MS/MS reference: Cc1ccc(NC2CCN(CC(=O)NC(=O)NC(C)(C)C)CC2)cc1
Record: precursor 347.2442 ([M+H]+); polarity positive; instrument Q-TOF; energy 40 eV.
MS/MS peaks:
    167.082 , 0.38 = C8H11N2O2+
    160.113 , 0.52 = C11H14N+
    141.103 , 0.23 = C7H13N2O+
    139.087 , 1.00 = C7H11N2O+
    134.097 , 0.16 = C9H12N+
    124.076 , 0.10 = C7H10NO+
    113.035 , 0.10 = C4H5N2O2+
    96.082 , 0.87 = C6H10N+
    87.056 , 0.18 = C3H7N2O+
    85.040 , 0.14 = C3H5N2O+
    84.081 , 0.28 = C5H10N+
CCS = 198.4
